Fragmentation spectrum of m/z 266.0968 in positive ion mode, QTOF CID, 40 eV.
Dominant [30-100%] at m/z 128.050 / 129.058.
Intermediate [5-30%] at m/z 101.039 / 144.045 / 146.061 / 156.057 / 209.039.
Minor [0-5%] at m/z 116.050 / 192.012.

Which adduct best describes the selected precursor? [M+H]+. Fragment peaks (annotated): 209.039 C9H9N2O2S+; 129.058 C9H7N+; 128.050 C9H6N+. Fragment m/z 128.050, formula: C9H6N+. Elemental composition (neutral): C12H15N3O2S. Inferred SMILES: NCCCNS(=O)(=O)c1cccc2cnccc12. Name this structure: N-(3-aminopropyl)isoquinoline-5-sulfonamide.
